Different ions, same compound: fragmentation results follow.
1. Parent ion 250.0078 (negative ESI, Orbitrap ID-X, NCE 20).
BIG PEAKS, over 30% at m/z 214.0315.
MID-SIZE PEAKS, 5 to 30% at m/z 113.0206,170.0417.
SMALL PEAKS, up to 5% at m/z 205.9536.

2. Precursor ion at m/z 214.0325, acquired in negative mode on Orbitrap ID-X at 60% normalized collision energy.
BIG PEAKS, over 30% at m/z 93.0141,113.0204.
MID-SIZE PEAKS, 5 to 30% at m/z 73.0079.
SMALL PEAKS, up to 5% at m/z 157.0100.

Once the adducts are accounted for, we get 215.0384 from 250.0078 as [M+Cl]-; 215.0398 from 214.0325 as [M-H]-.
{"formula": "C9H7F2NO3", "fragments": "from the [M+Cl]- precursor, 214.0315 C9H6F2NO3-; 170.0417 C8H6F2NO-; 113.0206 C6H3F2-", "smiles": "Fc1ccc(C(=O)NCC(=O)O)cc1F"}
